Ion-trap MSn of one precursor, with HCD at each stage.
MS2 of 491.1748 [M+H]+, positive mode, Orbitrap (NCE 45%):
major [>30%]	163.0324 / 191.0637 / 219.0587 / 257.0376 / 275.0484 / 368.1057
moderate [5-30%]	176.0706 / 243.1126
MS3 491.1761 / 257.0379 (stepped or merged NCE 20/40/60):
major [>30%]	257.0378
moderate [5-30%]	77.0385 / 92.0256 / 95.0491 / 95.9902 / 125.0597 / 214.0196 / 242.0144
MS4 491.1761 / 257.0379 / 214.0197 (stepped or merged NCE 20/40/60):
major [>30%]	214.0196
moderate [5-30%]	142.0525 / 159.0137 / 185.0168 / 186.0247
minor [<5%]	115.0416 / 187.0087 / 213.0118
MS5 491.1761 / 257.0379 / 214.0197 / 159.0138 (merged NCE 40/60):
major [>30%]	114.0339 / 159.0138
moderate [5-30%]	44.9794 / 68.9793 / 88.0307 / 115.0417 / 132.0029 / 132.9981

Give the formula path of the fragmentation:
C26H27N4O4S+, minus C13H18N2O2 gives C13H9N2O2S+, minus C2H3O gives C11H6N2OS+, minus C2HNO gives C9H5NS+
Formula	C26H26N4O4S
Smiles	COc1cccc(NC(=O)C2CCCN(c3nc4ccsc4c(=O)n3-c3cccc(OC)c3)C2)c1
Name	N-(3-METHOXYPHENYL)-1-[3-(3-METHOXYPHENYL)-4-OXO-3H,4H-THIENO[3,2-D]PYRIMIDIN-2-YL]PIPERIDINE-3-CARBOXAMIDE
